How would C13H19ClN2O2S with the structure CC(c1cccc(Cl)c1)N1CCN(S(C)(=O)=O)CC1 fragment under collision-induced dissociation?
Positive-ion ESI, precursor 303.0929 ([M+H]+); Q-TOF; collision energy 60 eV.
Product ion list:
mz[77.0397]=44 (C6H5+)
mz[85.0767]=12 (C4H9N2+)
mz[102.0472]=4 (C8H6+)
mz[103.0551]=100 (C8H7+)
mz[139.0316]=19 (C8H8Cl+)
